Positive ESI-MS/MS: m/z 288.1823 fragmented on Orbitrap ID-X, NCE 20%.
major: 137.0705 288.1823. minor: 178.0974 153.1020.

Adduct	[M+H]+
Candidate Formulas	C7H23ClFN9 (+0.4 ppm), C15H21N5O (+1.4 ppm), C12H22FN5O2 (-2.5 ppm); 6 CHNOPSFCl formulas within 5 ppm
Formula	C15H21N5O
Fragments	137.0705 C7H9N2O+
Smiles	Cc1nn(C)c(C)c1C(=O)NCc1cccc(N(C)C)n1
